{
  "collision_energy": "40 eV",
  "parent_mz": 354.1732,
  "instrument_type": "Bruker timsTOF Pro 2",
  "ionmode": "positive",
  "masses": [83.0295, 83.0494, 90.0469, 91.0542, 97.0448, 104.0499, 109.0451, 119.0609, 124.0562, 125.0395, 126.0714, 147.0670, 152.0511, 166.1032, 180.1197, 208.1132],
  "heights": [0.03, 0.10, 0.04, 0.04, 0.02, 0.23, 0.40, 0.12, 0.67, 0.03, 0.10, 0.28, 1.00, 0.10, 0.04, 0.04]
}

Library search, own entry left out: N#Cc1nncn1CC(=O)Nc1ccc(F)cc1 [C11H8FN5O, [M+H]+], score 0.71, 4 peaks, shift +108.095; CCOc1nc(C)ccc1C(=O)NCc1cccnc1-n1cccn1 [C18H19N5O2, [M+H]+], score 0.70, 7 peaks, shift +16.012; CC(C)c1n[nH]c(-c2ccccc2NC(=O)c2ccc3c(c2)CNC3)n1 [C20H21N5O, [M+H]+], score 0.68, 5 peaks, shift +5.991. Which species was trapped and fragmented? [M+H]+. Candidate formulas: C21H24ClN3 (+0.1 ppm), C19H20FN5O (+2.1 ppm), C11H24F5N5S (-3.8 ppm), C13H25ClFN5O3 (+8.3 ppm); 45 CHNOPSFCl formulas within 10 ppm. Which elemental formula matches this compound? C19H20FN5O. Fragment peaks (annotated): 166.1032 C10H13FN+; 152.0511 C8H7FNO+; 147.0670 C7H7N4+; 126.0714 C7H9FN+; 124.0562 C7H7FN+; 109.0451 C7H6F+; 104.0499 C7H6N+; 83.0494 C5H7O+. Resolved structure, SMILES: Cc1ccc(F)cc1NC(=O)C(C(C)C)n1nnc(-c2ccccc2)n1.
